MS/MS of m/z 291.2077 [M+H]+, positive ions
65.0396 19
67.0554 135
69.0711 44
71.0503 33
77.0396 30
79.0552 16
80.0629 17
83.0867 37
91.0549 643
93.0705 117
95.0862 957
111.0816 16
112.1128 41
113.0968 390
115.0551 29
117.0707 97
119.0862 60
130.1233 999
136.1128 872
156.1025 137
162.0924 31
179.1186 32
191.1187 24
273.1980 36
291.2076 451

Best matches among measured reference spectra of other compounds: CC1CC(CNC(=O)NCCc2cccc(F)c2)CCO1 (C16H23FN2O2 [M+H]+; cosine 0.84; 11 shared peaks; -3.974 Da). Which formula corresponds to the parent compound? C17H26N2O2. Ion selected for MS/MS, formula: C17H27N2O2+. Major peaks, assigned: 136.1128 C9H14N+, 130.1233 C7H16NO+, 113.0968 C7H13O+, 95.0862 C7H11+, 91.0549 C7H7+. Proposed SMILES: CC1CC(CNC(=O)NCCCc2ccccc2)CCO1. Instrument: Bruker timsTOF Pro 2. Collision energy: stepped 20/40/60 eV.
